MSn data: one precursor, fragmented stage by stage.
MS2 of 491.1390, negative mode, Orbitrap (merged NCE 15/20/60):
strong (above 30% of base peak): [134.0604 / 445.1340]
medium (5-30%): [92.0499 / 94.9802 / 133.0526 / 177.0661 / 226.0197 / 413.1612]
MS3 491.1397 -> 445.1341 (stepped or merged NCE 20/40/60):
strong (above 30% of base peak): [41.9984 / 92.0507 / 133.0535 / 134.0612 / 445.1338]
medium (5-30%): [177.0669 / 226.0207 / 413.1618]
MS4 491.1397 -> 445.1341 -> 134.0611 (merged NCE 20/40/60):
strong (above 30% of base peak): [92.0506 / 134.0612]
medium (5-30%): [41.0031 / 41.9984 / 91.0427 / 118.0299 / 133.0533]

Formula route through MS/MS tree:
C25H23N4O5S- -(CH2O2)-> C24H21N4O3S- -(C16H13N3O2S)-> C8H8NO-
Name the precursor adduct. [M+HCOO]-
Formula: C24H22N4O3S
2D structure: CCN1C(=O)c2cccnc2Sc2cc(CNC(=O)c3ccc(NC(C)=O)cc3)ccc21
Chemical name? 4-ACETAMIDO-N-[(6-ETHYL-5-OXO-5,6-DIHYDROPYRIDO[2,3-B][1,5]BENZOTHIAZEPIN-9-YL)METHYL]BENZAMIDE
